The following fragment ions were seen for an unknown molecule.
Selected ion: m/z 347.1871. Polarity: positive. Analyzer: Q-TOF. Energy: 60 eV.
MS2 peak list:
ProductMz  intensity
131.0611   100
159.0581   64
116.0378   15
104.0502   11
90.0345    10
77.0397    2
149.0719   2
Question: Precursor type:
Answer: [M+H]+
Question: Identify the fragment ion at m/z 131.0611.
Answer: C8H7N2+
Question: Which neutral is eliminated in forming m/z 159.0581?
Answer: C12H16N2
Question: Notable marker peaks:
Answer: 77.0397 = phenyl
Question: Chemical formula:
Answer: C21H22N4O
Question: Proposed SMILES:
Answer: Cn1cnc2cc(C(=O)Nc3ccccc3N3CC4CCC3C4)ccc21
